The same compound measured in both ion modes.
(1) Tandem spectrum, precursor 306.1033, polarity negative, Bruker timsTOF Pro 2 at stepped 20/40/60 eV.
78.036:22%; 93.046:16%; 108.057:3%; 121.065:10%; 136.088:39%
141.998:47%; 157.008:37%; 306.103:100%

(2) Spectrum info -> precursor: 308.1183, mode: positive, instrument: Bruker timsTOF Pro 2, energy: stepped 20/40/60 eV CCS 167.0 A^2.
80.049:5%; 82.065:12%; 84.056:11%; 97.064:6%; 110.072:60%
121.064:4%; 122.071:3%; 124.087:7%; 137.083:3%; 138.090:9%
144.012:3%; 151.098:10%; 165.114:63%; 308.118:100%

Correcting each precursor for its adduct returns 307.1106 from 306.1033 as [M-H]-; 307.1110 from 308.1183 as [M+H]+.
Formula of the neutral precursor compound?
C13H17N5O2S
Fragment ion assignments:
from the [M+H]+ precursor, 165.114 C8H13N4+; 151.098 C7H11N4+; 110.072 C5H8N3+; 84.056 C3H6N3+; 82.065 C5H8N+
Compound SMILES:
Cc1nc(C2CCN(S(=O)(=O)c3cccnc3)CC2)n[nH]1
